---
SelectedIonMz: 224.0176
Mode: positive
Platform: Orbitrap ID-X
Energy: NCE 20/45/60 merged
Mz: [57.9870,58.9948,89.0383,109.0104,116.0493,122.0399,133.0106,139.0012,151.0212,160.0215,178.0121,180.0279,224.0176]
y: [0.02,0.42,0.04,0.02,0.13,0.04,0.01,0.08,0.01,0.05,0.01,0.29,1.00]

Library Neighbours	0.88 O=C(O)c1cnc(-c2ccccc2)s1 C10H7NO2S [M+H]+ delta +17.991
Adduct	[M+H]+
Neutral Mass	223.0103
Formula	C10H6FNO2S
Smiles	O=C(O)c1cnc(-c2ccccc2F)s1
Name	2-(2-fluorophenyl)-1,3-thiazole-5-carboxylic acid
